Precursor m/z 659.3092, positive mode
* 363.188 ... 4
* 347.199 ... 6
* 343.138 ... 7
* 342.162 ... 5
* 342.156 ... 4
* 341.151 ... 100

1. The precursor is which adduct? [2M+Na]+
2. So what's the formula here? C17H23ClN4
3. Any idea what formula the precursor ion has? C34H46Cl2N8Na+
4. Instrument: Bruker timsTOF Pro 2
5. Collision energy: 20/40/60 eV combined
6. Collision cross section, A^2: 245.7
